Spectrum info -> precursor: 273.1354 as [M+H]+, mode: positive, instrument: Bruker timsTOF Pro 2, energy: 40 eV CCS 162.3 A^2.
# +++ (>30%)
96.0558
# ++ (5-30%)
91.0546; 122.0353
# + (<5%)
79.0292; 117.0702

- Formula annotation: C14H16N4O2
- Any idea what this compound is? 3-(1-hydroxy-3-phenylpropan-2-yl)-1-(pyridazin-3-yl)urea
- Resolved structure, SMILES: O=C(Nc1cccnn1)NC(CO)Cc1ccccc1
